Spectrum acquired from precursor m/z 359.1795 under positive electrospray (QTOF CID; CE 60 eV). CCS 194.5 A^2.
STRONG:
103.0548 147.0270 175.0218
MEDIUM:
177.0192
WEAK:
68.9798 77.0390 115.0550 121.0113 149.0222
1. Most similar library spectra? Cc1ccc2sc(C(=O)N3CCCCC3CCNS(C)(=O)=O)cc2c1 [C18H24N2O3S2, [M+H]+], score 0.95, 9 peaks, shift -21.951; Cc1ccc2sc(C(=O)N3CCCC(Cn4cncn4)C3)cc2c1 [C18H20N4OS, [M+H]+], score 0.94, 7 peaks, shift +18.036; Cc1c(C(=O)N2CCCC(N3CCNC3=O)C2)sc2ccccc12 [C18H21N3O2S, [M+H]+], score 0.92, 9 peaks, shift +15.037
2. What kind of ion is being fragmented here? [M+H]+
3. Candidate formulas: C20H26N2O2S (+2.0 ppm), C12H22N8O5 (+2.5 ppm), C19H31ClO2S (-3.1 ppm); 68 CHNOPSFCl formulas within 10 ppm
4. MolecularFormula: C20H26N2O2S
5. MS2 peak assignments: 175.0218 C10H7OS+; 147.0270 C9H7S+; 77.0390 C6H5+
6. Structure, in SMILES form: C1(N2CCN(C(=O)c3cc4cc(C)ccc4s3)C(C)C2)CCOCC1
